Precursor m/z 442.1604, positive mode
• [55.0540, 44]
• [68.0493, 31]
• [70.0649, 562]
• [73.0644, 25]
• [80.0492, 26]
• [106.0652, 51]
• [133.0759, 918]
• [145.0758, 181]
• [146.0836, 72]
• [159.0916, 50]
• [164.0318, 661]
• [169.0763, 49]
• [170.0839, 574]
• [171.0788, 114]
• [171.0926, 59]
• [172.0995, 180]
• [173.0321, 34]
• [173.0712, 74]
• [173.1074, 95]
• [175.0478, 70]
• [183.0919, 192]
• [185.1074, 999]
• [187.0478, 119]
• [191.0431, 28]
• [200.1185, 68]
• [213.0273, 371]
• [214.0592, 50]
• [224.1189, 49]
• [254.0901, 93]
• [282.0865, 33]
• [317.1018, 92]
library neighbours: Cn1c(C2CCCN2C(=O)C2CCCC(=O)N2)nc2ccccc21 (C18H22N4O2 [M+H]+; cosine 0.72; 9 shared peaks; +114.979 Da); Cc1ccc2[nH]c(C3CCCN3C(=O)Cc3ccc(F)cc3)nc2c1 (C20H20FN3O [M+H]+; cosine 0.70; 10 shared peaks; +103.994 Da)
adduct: [M+H]+
neutral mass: 441.1525
formula: C21H18F3N7O
groups: amide; benzene ring; pyridine; pyrrolidine; imidazole; trifluoromethyl
smiles: c1cc2nc(C3CCCN3C(=O)c3cn(-c4ccc(C(F)(F)F)cn4)nn3)[nH]c2cc1C
instrument: Orbitrap ID-X
collision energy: 60% (normalized)
